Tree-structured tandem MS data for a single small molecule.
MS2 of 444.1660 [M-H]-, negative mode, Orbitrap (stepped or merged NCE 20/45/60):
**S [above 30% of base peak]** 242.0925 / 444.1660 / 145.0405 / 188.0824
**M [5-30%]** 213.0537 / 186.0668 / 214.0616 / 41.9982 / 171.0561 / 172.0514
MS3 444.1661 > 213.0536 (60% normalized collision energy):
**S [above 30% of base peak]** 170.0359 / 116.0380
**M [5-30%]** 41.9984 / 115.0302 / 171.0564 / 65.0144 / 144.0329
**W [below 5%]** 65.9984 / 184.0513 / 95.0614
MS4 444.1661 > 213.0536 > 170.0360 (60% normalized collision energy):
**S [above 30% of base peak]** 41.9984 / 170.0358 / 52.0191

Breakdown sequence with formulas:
C24H22N5O4- -(C13H15N2O2)-> C11H7N3O2- -(C2H3O)-> C9H4N3O-
{"formula": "C24H23N5O4", "np_class": "Alkaloids / Anthranilic acid alkaloids / Quinazoline alkaloids", "name": "Fumiquinazoline a", "smiles": "CC1NC2N(C1=O)c1ccccc1C2(O)CC1C(=O)NC(C)c2nc3ccccc3c(=O)n21"}
